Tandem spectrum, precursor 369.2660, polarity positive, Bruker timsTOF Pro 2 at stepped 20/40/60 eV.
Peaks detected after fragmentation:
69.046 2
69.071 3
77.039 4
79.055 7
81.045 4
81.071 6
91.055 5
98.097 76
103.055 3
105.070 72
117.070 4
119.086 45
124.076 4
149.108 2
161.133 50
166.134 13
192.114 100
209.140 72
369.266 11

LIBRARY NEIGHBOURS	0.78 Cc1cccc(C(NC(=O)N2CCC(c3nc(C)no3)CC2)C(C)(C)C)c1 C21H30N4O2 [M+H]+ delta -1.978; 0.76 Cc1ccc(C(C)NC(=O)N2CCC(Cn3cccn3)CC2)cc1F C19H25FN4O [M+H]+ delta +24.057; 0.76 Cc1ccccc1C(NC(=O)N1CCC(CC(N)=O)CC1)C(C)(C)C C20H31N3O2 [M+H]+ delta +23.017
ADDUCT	[M+H]+
NEUTRAL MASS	368.2576
CANDIDATE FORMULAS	C12H33FN10S (-1.9 ppm), C22H32N4O (+3.0 ppm), C16H34F2N4O3 (-3.2 ppm), C16H37ClN4O3 (+9.0 ppm); 23 CHNOPSFCl formulas within 10 ppm
FORMULA	C22H32N4O
FRAGMENTS	209.140 C10H17N4O+, 192.114 C10H14N3O+, 161.133 C12H17+, 105.070 C8H9+, 98.097 C6H12N+
GROUPS	urea; benzene ring; piperidine; pyrazole
SMILES	Cc1cccc(C(NC(=O)N2CCC(Cn3cccn3)CC2)C(C)(C)C)c1
